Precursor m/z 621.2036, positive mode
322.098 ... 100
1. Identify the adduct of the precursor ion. [2M+Na]+
2. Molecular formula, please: C16H14FN3O2
3. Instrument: Bruker timsTOF Pro 2
4. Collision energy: stepped 20/40/60 eV
5. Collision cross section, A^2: 235.6
